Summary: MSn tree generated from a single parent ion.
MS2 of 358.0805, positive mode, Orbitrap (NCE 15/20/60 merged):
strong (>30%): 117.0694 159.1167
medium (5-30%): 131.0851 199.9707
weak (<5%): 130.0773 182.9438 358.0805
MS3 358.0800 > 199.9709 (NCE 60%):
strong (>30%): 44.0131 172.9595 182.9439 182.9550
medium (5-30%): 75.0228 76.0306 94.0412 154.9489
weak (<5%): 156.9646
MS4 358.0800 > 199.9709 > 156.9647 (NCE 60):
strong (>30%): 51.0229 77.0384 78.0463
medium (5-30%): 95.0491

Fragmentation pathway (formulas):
C19H21BrNO+ -(C12H14)-> C7H7BrNO+ -(CHNO)-> C6H6Br+
- What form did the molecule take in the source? [M+H]+
- Predicted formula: C19H20BrNO
- Canonical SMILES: CC(NC(=O)c1ccc(Br)cc1)c1ccc2c(c1)CCCC2
